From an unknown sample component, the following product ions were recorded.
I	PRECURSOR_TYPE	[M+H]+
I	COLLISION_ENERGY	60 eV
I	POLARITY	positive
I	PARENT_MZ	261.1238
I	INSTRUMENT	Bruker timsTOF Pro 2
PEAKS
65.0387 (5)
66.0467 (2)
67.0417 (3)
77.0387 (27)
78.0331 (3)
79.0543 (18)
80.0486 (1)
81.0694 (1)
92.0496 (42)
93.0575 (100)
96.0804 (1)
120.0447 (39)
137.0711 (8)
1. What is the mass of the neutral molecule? 260.1161
2. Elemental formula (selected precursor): C14H17N2O3+
3. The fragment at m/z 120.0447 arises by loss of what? C7H11NO2
4. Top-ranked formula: C14H16N2O3
5. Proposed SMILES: O=C(Cc1cccnc1)NC1CC(C(=O)O)C2CC12
